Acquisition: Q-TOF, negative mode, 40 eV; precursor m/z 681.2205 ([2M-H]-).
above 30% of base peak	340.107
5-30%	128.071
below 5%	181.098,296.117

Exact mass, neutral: 341.1142
Q: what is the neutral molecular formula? C15H20ClN3O4
Top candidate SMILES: CN(CC(=O)N1CCC(C(=O)O)CC1)C(=O)c1cc(Cl)cn1C
